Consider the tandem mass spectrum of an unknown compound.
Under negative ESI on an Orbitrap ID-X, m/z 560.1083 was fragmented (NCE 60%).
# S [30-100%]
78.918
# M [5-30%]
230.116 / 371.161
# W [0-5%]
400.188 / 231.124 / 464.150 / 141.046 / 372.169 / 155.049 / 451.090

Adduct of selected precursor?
[M-H]-
Candidate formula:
C23H28BrN7O3S
What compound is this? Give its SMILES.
CNS(=O)(=O)c1ccccc1Nc1nc(Nc2ccc(N3CCN(C)CC3)cc2OC)ncc1Br
Compound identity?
ALK inhibitor 1
